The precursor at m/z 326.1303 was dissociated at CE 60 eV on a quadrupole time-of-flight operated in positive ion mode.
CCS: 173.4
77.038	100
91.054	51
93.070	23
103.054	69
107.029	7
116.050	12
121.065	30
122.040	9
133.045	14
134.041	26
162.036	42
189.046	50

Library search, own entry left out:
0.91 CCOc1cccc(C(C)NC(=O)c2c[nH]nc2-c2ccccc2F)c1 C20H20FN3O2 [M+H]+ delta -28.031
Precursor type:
[M+H]+
What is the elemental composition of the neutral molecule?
C18H16FN3O2
Looking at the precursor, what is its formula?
C18H17FN3O2+
What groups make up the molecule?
amide, phenol, benzene ring, pyrazole, aryl fluoride
Canonical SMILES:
CC(NC(=O)c1c[nH]nc1-c1ccccc1F)c1cccc(O)c1
